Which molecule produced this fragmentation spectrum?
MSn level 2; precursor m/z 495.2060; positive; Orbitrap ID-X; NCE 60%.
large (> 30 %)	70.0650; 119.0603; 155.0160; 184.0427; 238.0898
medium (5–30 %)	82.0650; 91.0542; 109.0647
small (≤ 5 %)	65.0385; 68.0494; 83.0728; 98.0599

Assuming [M+H]+, subtracting the adduct gives 495.2060 - 1.0073 = 494.1987 Da for the neutral.
There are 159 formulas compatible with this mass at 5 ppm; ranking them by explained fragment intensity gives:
C26H30N4O4S -0.1 ppm, 100%
C24H24F2N8O2 -0.6 ppm, 100%
C26H27F5N2O2 -1.1 ppm, 100%
C29H26F4N2O +1.2 ppm, 100%
C18H34N6O6S2 +1.2 ppm, 100%
Equal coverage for C26H30N4O4S and C24H24F2N8O2 in the MS/MS; the formula we report is C26H30N4O4S (-0.1 ppm, RDBE 14).
Formulas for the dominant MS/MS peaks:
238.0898 C12H16NO2S+, loss of C14H15N3O2
184.0427 C8H10NO2S+, loss of C18H21N3O2
155.0160 C7H7O2S+, loss of C19H24N4O2
119.0603 C7H7N2+, loss of C19H24N2O4S
70.0650 C4H8N+, loss of C22H23N3O4S; pyrrolinium (proline/pyrrolidine immonium)
Fragments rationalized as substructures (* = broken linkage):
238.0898 *C1CCCN(S(=O)(=O)c2ccc(C)cc2)C1
155.0160 *S(=O)(=O)c1ccc(C)cc1
70.0650 *C1CCCN1*
Annotated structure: 1-(4-METHYLBENZENESULFONYL)-3-{2-[3-(2-METHYLPHENYL)-1,2,4-OXADIAZOL-5-YL]PYRROLIDINE-1-CARBONYL}PIPERIDINE (C26H30N4O4S), Cc1ccc(S(=O)(=O)N2CCCC(C(=O)N3CCCC3c3nc(-c4ccccc4C)no3)C2)cc1
